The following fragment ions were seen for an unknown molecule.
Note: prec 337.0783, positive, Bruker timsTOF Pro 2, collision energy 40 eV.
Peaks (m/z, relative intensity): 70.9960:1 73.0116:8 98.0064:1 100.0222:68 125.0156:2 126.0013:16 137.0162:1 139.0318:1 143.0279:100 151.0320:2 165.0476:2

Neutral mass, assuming [M+H]+: 337.0783 - 1.0073 = 336.0710 Da.
Mass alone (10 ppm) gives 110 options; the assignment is C16H17ClN2O2S, error +3.3 ppm, RDBE 9.
Diagnostic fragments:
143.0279 C5H7N2OS+, loss of C11H11ClO
126.0013 C5H4NOS+, loss of C11H14ClNO
100.0222 C4H6NS+, loss of C12H12ClNO2
Fragment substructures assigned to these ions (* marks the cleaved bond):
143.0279 *NC(=O)c1scnc1C
126.0013 *C(=O)c1scnc1C
100.0222 *c1scnc1C
Spectrum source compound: Cc1ncsc1C(=O)NC1(c2ccc(Cl)cc2)CCOCC1, C16H17ClN2O2S.
